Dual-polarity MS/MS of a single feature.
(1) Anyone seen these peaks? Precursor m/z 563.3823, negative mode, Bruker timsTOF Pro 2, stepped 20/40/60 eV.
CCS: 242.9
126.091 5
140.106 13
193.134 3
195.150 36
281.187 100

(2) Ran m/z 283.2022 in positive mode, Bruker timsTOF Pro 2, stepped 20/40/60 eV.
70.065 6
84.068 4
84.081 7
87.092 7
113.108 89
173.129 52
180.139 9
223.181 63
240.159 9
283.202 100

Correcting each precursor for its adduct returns 282.1948 from 563.3823 as [2M-H]-; 282.1949 from 283.2022 as [M+H]+.
{"formula": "C15H26N2O3", "fragments": "from the [2M-H]- precursor, 281.187 C15H25N2O3-; 195.150 C11H19N2O-; 193.134 C11H17N2O-; 140.106 C8H14NO-; 126.091 C7H12NO-", "smiles": "OC(=O)CC(C)N1CCN(C(=O)CCC2CCC2)CC1"}
